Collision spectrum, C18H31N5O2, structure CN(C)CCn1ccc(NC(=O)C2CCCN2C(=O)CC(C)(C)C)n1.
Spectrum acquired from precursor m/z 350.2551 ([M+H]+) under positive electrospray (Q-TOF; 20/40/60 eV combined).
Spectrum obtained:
S, 30-100%: 70.0653 [C4H8N+], 350.2557 [C18H32N5O2+]
M, 5-30%: 72.0808 [C4H10N+], 168.1390 [C10H18NO+], 196.1338 [C11H18NO2+]
W, 0-5%: 99.0806 [C6H11O+], 155.1294 [C7H15N4+], 252.1820 [C12H22N5O+]
